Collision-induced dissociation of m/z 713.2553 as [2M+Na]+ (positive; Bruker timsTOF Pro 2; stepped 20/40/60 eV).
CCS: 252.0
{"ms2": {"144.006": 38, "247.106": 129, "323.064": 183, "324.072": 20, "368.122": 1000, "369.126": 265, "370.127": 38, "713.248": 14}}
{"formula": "C17H19N3O5", "precursor_ion": "C34H38N6NaO10+", "groups": "amide, methoxy, benzene ring, pyridine", "smiles": "c1(C(=O)Nc2cc(OC)c(OC)cc2C(=O)N(C)C)cccnc1O", "name": "N-[2-(dimethylcarbamoyl)-4,5-dimethoxyphenyl]-2-hydroxypyridine-3-carboxamide"}
